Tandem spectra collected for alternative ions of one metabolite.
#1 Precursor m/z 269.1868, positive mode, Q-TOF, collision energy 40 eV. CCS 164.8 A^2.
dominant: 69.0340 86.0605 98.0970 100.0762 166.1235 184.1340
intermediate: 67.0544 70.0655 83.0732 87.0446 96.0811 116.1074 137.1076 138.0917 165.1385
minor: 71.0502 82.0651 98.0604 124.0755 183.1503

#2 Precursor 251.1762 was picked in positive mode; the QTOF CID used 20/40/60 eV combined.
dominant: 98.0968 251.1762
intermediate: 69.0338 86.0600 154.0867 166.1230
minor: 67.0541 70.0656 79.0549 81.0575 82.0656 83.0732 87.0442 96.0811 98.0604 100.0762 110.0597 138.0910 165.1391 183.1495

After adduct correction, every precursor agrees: 268.1795 from 269.1868 as [M+H]+; 268.1795 from 251.1762 as [M+H-H2O]+.
FORMULA: C14H24N2O3
FRAGMENTS: from the [M+H-H2O]+ precursor, 166.1230 C10H16NO+, 154.0867 C8H12NO2+, 98.0968 C6H12N+, 86.0600 C4H8NO+, 69.0338 C4H5O+
SMILES: C(CCNC(=O)C1CC1)C(=O)N(C)CC1(O)CCC1
